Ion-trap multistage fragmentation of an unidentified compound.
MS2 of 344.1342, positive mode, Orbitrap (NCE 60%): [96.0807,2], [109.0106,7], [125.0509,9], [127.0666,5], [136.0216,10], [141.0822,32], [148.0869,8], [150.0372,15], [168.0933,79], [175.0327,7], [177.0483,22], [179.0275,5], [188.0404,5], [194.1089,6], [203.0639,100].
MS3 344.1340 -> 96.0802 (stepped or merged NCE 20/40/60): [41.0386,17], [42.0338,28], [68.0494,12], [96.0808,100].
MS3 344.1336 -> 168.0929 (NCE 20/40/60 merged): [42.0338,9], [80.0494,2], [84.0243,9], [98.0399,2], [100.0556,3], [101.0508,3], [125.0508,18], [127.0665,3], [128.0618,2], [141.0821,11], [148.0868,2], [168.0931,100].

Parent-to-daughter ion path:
C17H19FN5S+ -(C9H8N2S)-> C8H11FN3+
- Precursor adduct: [M+H]+
- Which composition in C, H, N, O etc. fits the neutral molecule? C17H18FN5S
- Annotation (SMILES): Cc1nc(C)c(F)c(N2CCN(c3nc4ccccc4s3)CC2)n1
